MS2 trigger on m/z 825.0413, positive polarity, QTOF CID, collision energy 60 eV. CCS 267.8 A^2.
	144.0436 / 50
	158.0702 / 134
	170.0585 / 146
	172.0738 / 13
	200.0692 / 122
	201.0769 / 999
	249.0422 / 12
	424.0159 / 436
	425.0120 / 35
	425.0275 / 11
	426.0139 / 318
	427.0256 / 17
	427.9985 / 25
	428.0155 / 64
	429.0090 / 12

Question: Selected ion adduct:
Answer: [2M+Na]+
Question: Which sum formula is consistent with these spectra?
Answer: C17H17Cl2NO4S
Question: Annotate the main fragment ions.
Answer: 144.0436 C9H6NO+
Question: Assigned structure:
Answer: COc1ccccc1NC(=O)C(C)S(=O)(=O)Cc1ccc(Cl)cc1Cl
